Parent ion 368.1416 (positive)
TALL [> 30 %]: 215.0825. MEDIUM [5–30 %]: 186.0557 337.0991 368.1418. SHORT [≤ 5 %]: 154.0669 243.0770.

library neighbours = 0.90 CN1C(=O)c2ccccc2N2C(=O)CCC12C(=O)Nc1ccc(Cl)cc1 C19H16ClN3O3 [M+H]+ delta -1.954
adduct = [M+H]+
formula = C20H18FN3O3
fragments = 337.0991 C19H14FN2O3+
neutral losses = CH5N (methylamine) to 337.0991
rdbe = 13
smiles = Cc1ccc(F)c(NC(=O)C23CCC(=O)N2c2ccccc2C(=O)N3C)c1
instrument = Bruker timsTOF Pro 2
collision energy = 20 eV
ccs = 183.1
